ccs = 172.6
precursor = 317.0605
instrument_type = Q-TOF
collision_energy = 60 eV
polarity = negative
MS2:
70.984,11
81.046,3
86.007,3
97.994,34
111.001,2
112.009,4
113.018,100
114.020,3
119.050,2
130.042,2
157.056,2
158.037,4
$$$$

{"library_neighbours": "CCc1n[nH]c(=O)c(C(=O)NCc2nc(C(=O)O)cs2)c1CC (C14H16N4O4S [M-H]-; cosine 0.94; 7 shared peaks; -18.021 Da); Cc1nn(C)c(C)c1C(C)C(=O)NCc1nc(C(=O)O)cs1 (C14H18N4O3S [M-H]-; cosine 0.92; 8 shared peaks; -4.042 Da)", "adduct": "[M-H]-", "neutral_mass": "318.0674", "formula": "C15H14N2O4S", "precursor_ion": "C15H13N2O4S-", "fragments": "113.018 C4H5N2S-, 86.007 C3H4NS-", "smiles": "O=C(Cc1ccc2c(c1)CCO2)NCc1nc(C(=O)O)cs1"}
